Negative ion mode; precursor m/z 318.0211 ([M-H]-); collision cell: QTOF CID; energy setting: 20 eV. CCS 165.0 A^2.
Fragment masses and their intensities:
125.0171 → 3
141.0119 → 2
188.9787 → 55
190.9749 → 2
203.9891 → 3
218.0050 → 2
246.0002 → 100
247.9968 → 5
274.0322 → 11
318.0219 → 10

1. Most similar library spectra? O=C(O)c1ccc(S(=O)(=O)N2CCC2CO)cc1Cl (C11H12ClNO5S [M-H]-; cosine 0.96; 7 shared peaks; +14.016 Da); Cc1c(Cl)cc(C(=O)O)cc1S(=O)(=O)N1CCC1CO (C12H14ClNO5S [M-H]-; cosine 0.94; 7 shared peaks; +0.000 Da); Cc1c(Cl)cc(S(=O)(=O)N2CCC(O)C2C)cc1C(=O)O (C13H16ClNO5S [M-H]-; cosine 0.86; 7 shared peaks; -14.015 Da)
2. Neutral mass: 319.0281
3. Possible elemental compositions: C8H10ClF4N5S (+0.7 ppm), C12H14ClNO5S (+0.8 ppm), C15H7F2NO5 (-2.7 ppm), C18H7ClFN3 (-9.0 ppm); 82 CHNOPSFCl formulas within 10 ppm
4. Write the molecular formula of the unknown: C12H14ClNO5S
5. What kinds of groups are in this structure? carboxylic acid; alcohol; sulfonamide; benzene ring; aryl chloride
6. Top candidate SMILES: C(=O)(O)c1cc(S(=O)(=O)N2CCC2CO)cc(Cl)c1C
